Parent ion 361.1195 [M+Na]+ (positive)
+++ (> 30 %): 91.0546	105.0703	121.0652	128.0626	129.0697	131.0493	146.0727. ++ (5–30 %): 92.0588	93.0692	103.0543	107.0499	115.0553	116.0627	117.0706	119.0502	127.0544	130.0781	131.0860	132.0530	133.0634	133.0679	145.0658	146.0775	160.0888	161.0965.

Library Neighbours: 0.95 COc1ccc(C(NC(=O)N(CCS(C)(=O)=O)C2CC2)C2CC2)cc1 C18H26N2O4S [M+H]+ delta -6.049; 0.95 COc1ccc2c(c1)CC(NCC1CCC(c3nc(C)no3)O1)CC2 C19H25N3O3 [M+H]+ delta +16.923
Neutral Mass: 338.1300
Formula: C16H22N2O4S
Precursor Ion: C16H22N2NaO4S+
Fragments: 146.0727 C10H10O+, 131.0493 C9H7O+, 129.0697 C10H9+, 121.0652 C8H9O+, 91.0546 C7H7+
Diagnostic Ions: 91.0546 = benzyl/tropylium
Groups: amide, methoxy, sulfonamide, benzene ring
Smiles: COc1ccc(C(NC(=O)CN2CCCS2(=O)=O)C2CC2)cc1
Instrument: Bruker timsTOF Pro 2
Collision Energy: 60 eV
Ccs: 242.8
